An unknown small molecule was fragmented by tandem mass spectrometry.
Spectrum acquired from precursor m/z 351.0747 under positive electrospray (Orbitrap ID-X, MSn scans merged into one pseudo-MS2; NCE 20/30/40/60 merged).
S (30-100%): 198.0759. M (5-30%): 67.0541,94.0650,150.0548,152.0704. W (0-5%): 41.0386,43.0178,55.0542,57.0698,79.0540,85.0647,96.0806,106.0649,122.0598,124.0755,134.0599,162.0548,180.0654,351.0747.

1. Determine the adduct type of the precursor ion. [M+H]+
2. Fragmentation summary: 152.0704 C8H10NO2+, 150.0548 C8H8NO2+, 94.0650 C6H8N+, 67.0541 C5H7+, 57.0698 C4H9+
3. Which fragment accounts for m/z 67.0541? C5H7+
4. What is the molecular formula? C16H15ClN2O5
5. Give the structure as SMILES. O1CCC(c2nc(C(=O)Nc3cc4c(cc3Cl)OCO4)co2)CC1
